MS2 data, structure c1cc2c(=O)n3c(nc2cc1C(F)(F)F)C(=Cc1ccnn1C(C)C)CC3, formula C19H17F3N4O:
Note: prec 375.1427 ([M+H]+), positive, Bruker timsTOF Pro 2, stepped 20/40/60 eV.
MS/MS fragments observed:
<peaks>
81.046 (I=31)
119.061 (I=3)
252.051 (I=21)
253.058 (I=21)
265.059 (I=7)
305.090 (I=2)
333.097 (I=100)
375.143 (I=74)
</peaks>
